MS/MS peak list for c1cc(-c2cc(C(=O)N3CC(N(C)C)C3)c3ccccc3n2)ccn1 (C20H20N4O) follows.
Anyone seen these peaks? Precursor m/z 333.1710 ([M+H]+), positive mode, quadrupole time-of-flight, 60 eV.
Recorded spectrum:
above 30% of base peak: 206.0844 [C14H10N2+], 205.0772 [C14H9N2+] | 5-30%: 220.0996, 179.0731, 219.0923 | below 5%: 178.0659, 262.0984 [C16H12N3O+], 151.0552, 232.0886 [C15H10N3+], 152.0615
CCS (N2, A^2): 192.7
